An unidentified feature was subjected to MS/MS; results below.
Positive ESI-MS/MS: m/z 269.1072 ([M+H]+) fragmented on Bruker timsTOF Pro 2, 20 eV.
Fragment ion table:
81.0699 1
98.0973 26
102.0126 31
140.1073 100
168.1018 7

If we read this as [M+H]+, the neutral should be 269.1072 - 1.0073 = 268.0999 Da.
Taking C11H16N4O2S from the 21 candidates at 10 ppm (+2.0 ppm error, RDBE 6).
Interpretation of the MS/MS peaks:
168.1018 C9H14NO2+, loss of C2H3N3S
140.1073 C8H14NO+, loss of C3H3N3OS
102.0126 C2H4N3S+, loss of C9H13NO2
98.0973 C6H12N+, loss of C5H5N3O2S
The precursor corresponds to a C11H16N4O2S species with structure C1CCC(C(NC(C)=O)C(=O)Nc2nncs2)C1.
